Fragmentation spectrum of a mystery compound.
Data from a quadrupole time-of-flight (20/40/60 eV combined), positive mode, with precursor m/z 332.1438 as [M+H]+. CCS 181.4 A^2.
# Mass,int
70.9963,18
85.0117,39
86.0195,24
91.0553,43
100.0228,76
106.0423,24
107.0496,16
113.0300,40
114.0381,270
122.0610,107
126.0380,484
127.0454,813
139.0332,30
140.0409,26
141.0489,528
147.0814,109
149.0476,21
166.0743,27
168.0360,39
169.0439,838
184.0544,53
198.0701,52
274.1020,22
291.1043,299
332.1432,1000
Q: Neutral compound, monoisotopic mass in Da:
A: 331.1354
Q: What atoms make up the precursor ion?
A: C17H22N3O2S+
Q: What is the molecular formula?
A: C17H21N3O2S
Q: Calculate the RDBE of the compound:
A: 9
Q: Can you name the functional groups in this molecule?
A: urea; benzene ring; thiazole
Q: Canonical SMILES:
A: C=CCOc1ccccc1CNC(=O)NCc1sc(C)nc1C
Q: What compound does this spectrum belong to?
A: 3-[(2,4-dimethyl-1,3-thiazol-5-yl)methyl]-1-{[2-(prop-2-en-1-yloxy)phenyl]methyl}urea
